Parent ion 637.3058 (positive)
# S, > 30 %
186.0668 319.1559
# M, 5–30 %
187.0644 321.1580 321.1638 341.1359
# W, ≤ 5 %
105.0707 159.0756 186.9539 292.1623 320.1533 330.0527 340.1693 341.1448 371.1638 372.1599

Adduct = [2M+H]+
Formula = C19H18N4O
Fragments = 319.1559 C19H19N4O+; 186.0668 C10H8N3O+; 105.0707 C8H9+
Groups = amide, benzene ring
Smiles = Cc1nnc(-c2ccc(C(=O)NC3(c4ccccc4)CC3)cc2)[nH]1
Instrument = Bruker timsTOF Pro 2
Collision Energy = 20/40/60 eV combined
Ccs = 256.3
